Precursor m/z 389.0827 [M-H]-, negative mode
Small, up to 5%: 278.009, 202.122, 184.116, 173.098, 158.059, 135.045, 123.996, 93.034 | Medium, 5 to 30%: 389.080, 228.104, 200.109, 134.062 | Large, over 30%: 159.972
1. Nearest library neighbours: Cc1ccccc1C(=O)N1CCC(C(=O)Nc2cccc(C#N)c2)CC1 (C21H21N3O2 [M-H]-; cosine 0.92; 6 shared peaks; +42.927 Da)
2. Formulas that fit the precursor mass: C19H20ClN2O3P (-0.1 ppm), C20H20Cl2N2O2 (-0.5 ppm), C14H18N2O11 (-2.8 ppm), C23H18O4S (-6.7 ppm), C14H11F5N6O2 (+9.3 ppm); 190 CHNOPSFCl formulas within 10 ppm
3. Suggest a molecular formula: C20H20Cl2N2O2
4. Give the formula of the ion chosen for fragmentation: C20H19Cl2N2O2-
5. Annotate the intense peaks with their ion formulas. 228.104 C14H14NO2-; 200.109 C13H14NO-; 159.972 C6H4Cl2N-; 134.062 C8H8NO-; 93.034 C6H5O-
6. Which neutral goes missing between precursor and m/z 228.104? C6H5Cl2N
7. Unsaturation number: 11
8. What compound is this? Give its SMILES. Cc1ccc(C(=O)N2CCC(C(=O)Nc3ccc(Cl)c(Cl)c3)CC2)cc1
9. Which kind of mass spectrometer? Bruker timsTOF Pro 2
10. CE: 40 eV
11. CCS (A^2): 212.0
